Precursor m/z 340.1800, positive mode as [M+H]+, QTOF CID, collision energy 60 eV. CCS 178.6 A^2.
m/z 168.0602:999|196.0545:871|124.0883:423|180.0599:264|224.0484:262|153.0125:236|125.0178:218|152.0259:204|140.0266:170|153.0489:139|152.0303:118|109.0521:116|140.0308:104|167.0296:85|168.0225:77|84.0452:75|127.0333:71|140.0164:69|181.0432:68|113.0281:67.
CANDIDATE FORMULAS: C15H25N5O2S (-0.5 ppm), C14H29NO6S (+3.4 ppm), C12H26FN5O3S (-3.9 ppm), C15H22FN5O3 (+6.1 ppm); 31 CHNOPSFCl formulas within 10 ppm
FORMULA: C15H25N5O2S
PRECURSOR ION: C15H26N5O2S+
FRAGMENTS: 224.0484 C9H10N3O2S+, 196.0545 C8H10N3OS+, 180.0599 C8H10N3S+, 168.0602 C7H10N3S+, 153.0489 C7H9N2S+, 153.0125 C6H5N2OS+, 140.0266 C5H6N3S+, 125.0178 C5H5N2S+
RDBE: 6
SMILES: CCN(CC)CCNC(=O)Cc1csc(N2CCCNC2=O)n1
